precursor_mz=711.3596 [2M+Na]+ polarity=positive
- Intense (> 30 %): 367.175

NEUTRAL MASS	344.1848
FORMULA	C18H24N4O3
FRAGMENTS	367.175 C18H24N4NaO3+
INSTRUMENT	Bruker timsTOF Pro 2
COLLISION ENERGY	60 eV
CCS	265.8
